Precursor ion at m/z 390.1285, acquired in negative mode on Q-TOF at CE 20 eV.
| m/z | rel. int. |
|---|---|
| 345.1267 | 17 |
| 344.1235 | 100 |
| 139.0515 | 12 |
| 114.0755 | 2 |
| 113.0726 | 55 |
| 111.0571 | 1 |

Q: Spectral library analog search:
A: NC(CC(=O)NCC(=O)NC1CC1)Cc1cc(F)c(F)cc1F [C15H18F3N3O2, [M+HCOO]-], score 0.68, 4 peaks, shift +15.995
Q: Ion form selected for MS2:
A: [M+HCOO]-
Q: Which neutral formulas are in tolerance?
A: C10H24FN5O3S2 (-0.5 ppm), C15H18F3N3O3 (+0.8 ppm), C13H20F5N3S (+1.4 ppm), C12H27NO6S2 (+6.7 ppm), C13H26ClFNO4P (+9.0 ppm); 67 CHNOPSFCl formulas within 10 ppm
Q: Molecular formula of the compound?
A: C15H18F3N3O3
Q: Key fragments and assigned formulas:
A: 344.1235 C15H17F3N3O3-; 139.0515 C6H7N2O2-; 113.0726 C5H9N2O-
Q: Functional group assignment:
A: amide; methoxy; urea; benzene ring; trifluoromethyl
Q: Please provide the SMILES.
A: COc1ccc(CNC(=O)NCC(=O)NC2CC2)c(C(F)(F)F)c1
